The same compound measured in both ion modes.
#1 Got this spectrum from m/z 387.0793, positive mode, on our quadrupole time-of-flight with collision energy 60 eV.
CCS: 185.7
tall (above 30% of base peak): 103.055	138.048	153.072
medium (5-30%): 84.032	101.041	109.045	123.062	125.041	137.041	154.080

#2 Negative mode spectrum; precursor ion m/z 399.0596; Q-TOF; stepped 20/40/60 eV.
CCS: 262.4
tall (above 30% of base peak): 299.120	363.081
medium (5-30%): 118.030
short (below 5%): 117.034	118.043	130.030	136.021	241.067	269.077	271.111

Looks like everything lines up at 364.0901 from 387.0793 as [M+Na]+, 364.0902 from 399.0596 as [M+Cl]- neutral.
1. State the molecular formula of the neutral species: C17H17FN2O4S
2. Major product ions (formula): from the [M+Cl]- precursor, 363.081 C17H16FN2O4S-, 117.034 C8H5O-
3. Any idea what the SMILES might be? COc1ccc(C(C)NS(=O)(=O)Cc2noc3ccccc23)cc1F
